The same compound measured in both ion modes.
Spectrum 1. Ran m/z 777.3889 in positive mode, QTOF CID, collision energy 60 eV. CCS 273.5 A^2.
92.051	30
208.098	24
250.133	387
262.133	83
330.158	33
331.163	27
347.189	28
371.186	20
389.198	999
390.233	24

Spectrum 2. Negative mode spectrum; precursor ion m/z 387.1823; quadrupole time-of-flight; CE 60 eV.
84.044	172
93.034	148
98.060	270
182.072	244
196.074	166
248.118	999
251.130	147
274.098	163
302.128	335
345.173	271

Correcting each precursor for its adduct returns 388.1908 from 777.3889 as [2M+H]+; 388.1896 from 387.1823 as [M-H]-.
Q: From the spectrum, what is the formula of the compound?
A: C23H24N4O2
Q: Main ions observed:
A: from the [2M+H]+ precursor, 389.198 C23H25N4O2+; 262.133 C17H16N3+; 250.133 C16H16N3+
Q: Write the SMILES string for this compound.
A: CC(=O)N1CCC(C(=O)Nc2cc(-c3ccc(C)cc3)nn2-c2ccccc2)C1
